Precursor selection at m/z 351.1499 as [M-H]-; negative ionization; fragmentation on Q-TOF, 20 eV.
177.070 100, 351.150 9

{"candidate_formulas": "C16H24N4O3S (+0.8 ppm), C17H17FN8 (+3.3 ppm), C8H23ClF2N8O3 (+6.3 ppm), C15H27Cl2FN4 (-7.1 ppm), C16H29FO3S2 (+8.4 ppm); 57 CHNOPSFCl formulas within 10 ppm", "formula": "C16H24N4O3S", "precursor_ion": "C16H23N4O3S-", "fragments": "177.070 C6H13N2O2S-", "groups": "sulfonamide; urea; pyridine; piperazine", "smiles": "CC1CN(C(=O)NC(c2cccnc2)C2CC2)CCN1S(C)(=O)=O"}
